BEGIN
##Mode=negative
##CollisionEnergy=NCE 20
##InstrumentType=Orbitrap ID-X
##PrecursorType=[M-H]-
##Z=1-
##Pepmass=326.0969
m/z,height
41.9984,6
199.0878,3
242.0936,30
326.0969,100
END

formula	C17H17N3O2S
fragments	242.0936 C13H12N3O2-, 41.9984 CNO-
diagnostic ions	41.9984 = cyanate
class	Indolecarboxylic acids and derivatives
smiles	O=C(NCCCNC(=O)c1cccs1)c1cc2ccccc2[nH]1
